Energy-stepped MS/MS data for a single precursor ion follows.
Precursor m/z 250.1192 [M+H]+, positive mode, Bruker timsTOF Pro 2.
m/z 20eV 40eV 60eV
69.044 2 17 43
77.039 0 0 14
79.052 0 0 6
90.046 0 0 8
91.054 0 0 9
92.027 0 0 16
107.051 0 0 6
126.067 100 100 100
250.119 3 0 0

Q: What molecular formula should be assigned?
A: C12H15N3O3
Q: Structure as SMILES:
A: c1(OCCn2ncn(C)c2=O)cccc(OC)c1
